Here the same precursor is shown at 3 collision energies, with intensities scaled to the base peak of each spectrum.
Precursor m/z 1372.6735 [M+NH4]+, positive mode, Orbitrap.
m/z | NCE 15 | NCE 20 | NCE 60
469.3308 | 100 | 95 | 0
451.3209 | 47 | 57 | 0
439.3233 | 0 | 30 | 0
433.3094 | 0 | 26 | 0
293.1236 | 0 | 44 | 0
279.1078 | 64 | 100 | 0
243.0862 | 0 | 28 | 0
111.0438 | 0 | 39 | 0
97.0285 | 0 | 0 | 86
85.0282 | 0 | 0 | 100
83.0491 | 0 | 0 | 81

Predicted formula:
C63H102O31
Compound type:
Terpene glycosides
What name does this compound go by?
Mi-saponin B
Proposed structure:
CC1OC(OC2C(O)COC(OC3C(C)OC(OC4C(OC(=O)C56CCC(C)(C)CC5C5=CCC7C8(C)CC(O)C(OC9OC(CO)C(O)C(O)C9O)C(C)(CO)C8C(O)CC7(C)C5(C)CC6)OCC(O)C4O)C(O)C3OC3OCC(O)(CO)C3O)C2O)C(O)C(O)C1O
Detected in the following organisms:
Madhuca longifolia
